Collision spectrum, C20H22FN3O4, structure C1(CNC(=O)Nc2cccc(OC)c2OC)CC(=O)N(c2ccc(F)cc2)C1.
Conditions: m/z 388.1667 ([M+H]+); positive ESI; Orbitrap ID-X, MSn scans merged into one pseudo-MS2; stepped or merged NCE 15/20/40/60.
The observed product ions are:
65.0385 6 C5H5+
93.0572 6 C6H7N+
96.0443 50 C5H6NO+
98.0598 5 C5H8NO+
109.0520 6 C6H7NO+
121.0521 14 C7H7NO+
124.0392 25 C6H6NO2+
139.0625 74 C7H9NO2+
154.0860 100 C8H12NO2+
209.1084 15 C11H14FN2O+
235.0877 16 C12H12FN2O2+
388.1661 11 C20H23FN3O4+
